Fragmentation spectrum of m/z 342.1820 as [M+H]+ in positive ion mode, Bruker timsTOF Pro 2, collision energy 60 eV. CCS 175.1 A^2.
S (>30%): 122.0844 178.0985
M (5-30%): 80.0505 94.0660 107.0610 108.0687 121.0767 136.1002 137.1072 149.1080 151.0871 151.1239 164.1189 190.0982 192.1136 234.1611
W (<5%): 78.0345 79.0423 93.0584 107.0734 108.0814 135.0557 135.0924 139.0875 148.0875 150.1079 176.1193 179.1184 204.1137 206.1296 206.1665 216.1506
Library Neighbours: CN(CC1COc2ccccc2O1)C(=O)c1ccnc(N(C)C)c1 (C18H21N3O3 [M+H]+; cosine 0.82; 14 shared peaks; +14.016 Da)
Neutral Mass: 341.1739
Candidate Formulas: C19H23N3O3 (+2.3 ppm), C16H30ClF2NS (-2.4 ppm), C9H24FN9O2S (-3.1 ppm), C12H28FN5OS2 (+8.2 ppm), C16H24F5NO (-9.0 ppm); 41 CHNOPSFCl formulas within 10 ppm
Formula: C19H23N3O3
Smiles: CCN(CC1COc2ccccc2O1)C(=O)c1ccnc(N(C)C)c1
